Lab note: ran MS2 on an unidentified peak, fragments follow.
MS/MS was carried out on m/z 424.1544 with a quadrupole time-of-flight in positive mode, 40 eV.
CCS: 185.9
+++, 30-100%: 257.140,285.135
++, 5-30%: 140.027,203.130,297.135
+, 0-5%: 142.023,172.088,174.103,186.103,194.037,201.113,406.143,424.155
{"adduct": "[M+H]+", "formula": "C22H22ClN5O2", "groups": "amide, lactam, benzene ring, pyridine, piperidine, aryl chloride", "smiles": "O=C(C1CC(=O)N(c2cccc(Cl)c2)C1)N1CCCC(c2nnc3ccccn23)C1"}
